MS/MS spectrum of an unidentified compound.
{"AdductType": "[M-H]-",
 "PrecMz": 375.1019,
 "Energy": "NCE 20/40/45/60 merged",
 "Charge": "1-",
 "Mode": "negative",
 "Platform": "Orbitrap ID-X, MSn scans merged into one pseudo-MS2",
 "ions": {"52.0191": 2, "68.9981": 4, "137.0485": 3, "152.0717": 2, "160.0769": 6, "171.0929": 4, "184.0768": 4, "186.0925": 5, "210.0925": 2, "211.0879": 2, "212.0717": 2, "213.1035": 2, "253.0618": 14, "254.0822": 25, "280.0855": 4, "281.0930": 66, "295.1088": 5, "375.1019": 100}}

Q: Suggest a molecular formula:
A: C18H20N2O5S
Q: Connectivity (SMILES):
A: COc1cc(NS(=O)(=O)c2ccc3c(c2)CCCC(=O)N3)cc(OC)c1
